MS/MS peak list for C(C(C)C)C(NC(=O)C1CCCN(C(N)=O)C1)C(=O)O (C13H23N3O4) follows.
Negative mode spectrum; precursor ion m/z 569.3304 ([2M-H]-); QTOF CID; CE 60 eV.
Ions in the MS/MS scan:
[(284.161 3%) [C13H22N3O4-]  (241.156 100%) [C12H21N2O3-]  (197.166 21%) [C11H21N2O-]  (130.088 20%) [C6H12NO2-]  (128.109 5%) [C7H14NO-]]
